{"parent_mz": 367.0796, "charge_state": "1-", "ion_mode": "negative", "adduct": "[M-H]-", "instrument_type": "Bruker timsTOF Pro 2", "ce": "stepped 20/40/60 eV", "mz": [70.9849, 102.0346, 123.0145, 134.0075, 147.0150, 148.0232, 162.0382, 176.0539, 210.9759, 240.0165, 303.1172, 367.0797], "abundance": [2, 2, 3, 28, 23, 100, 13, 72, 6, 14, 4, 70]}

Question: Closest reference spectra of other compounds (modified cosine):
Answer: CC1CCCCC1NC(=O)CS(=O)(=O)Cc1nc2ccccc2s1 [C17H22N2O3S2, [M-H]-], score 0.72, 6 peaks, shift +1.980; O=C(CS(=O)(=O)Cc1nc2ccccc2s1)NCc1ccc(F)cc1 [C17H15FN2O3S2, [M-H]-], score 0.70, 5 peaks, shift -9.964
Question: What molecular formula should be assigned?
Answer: C16H20N2O4S2
Question: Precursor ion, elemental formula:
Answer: C16H19N2O4S2-
Question: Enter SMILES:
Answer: CC(C(=O)NCC1CCCO1)S(=O)(=O)Cc1nc2ccccc2s1
